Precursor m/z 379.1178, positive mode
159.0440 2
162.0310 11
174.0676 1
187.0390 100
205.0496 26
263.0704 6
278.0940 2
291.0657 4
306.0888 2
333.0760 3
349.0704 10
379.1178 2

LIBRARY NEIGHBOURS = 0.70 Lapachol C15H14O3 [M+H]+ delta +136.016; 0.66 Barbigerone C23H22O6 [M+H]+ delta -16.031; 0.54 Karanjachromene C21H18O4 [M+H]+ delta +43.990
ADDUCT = [M+H]+
FORMULA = C22H18O6
FRAGMENTS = 349.0704 C20H13O6+; 333.0760 C20H13O5+; 291.0657 C18H11O4+; 263.0704 C17H11O3+; 187.0390 C11H7O3+; 162.0310 C9H6O3+
RDBE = 14
NP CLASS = Shikimates and Phenylpropanoids; Isoflavonoids
SMILES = COc1cc2c(cc1-c1coc3c4c(ccc3c1=O)OC(C)(C)C=C4)OCO2
NAME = Jamaicin
REPORTED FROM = Piscidia piscipula, Millettia ferruginea, among others
INSTRUMENT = Orbitrap ID-X
COLLISION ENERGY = NCE 60%
